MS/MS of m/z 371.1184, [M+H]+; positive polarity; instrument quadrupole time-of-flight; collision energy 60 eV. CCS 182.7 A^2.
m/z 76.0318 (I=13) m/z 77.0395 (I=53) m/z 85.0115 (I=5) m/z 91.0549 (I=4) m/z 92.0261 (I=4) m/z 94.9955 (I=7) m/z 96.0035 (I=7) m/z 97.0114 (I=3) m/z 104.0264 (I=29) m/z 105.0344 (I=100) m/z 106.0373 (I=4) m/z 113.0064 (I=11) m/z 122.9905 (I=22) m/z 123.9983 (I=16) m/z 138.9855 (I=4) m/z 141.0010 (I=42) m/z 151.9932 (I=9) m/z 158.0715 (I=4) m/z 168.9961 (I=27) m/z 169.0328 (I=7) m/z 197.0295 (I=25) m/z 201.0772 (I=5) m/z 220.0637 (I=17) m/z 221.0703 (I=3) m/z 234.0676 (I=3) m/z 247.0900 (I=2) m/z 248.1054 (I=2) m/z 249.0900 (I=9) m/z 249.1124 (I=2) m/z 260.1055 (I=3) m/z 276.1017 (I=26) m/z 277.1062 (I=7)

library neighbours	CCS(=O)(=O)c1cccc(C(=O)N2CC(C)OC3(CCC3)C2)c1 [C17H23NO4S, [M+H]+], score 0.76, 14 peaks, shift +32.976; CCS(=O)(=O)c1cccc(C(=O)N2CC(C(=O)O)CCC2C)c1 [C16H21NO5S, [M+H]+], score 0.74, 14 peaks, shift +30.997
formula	C18H18N4O3S
smiles	CCS(=O)(=O)c1cccc(C(=O)Nc2cccc(-c3ncn(C)n3)c2)c1
